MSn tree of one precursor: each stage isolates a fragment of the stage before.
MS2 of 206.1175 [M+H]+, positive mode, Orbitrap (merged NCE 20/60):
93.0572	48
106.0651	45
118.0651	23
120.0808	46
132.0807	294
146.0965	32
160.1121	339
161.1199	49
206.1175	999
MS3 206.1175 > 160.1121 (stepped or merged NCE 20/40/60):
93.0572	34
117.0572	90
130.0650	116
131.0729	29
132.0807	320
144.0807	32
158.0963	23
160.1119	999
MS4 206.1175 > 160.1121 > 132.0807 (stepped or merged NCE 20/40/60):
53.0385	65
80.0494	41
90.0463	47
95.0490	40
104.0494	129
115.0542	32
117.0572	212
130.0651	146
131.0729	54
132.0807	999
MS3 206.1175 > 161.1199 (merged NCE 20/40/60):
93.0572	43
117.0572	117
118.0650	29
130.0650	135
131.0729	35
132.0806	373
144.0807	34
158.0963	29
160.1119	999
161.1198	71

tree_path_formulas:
C12H16NO2+ -(CH2O2)-> C11H14N+ -(C2H4)-> C9H10N+
C12H16NO2+ -(CHO2)-> C11H15N+
formula: C12H15NO2
smiles: O=C(O)C1(c2cccnc2)CCCCC1
